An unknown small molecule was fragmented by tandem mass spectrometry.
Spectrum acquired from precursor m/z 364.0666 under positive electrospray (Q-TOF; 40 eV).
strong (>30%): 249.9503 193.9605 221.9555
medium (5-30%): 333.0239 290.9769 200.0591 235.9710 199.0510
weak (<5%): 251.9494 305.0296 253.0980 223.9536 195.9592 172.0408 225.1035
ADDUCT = [M+H]+
FORMULA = C16H18BrN3O2
GROUPS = amide; phenol; secondary amine; benzene ring; pyridine; piperidine; aryl bromide
SMILES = CNC1CCCN(C(=O)c2cc(O)nc3ccc(Br)cc23)C1
